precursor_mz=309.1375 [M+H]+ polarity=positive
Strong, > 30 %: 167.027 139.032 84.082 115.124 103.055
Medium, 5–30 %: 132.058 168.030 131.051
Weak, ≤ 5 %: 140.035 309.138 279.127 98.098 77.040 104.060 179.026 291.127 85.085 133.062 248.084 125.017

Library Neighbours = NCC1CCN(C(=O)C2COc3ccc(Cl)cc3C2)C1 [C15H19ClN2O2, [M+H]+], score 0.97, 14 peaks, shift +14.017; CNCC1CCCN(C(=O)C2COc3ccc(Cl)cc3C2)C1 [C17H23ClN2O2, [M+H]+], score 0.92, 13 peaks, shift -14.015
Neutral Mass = 308.1292
Formula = C16H21ClN2O2
Fragments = 167.027 C9H8ClO+; 139.032 C8H8Cl+; 115.124 C6H15N2+; 103.055 C8H7+; 84.082 C5H10N+
Diagnostic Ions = 77.040 = phenyl
Rdbe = 7
Smiles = C1C(CNC)CCN1C(=O)C1COc2ccc(Cl)cc2C1
Name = {[1-(6-chloro-3,4-dihydro-2H-1-benzopyran-3-carbonyl)pyrrolidin-3-yl]methyl}(methyl)amine
Instrument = Bruker timsTOF Pro 2
Collision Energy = 40 eV
Ccs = 166.6
